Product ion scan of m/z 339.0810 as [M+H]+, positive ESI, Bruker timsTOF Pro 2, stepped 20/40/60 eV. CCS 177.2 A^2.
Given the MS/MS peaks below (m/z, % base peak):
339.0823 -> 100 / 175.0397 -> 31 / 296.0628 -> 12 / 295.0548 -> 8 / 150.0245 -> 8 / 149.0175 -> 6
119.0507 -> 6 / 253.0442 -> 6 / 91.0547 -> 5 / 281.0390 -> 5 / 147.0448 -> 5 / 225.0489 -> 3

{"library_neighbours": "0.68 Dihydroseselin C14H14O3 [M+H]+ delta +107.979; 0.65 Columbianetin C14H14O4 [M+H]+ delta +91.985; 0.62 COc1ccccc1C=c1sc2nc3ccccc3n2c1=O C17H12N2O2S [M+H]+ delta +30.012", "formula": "C18H14N2O3S", "fragments": "296.0628 C16H12N2O2S+; 295.0548 C16H11N2O2S+; 281.0390 C15H9N2O2S+; 119.0507 C8H7O+; 91.0547 C7H7+", "smiles": "COc1cccc(C=c2sc3nc4ccccc4n3c2=O)c1OC"}
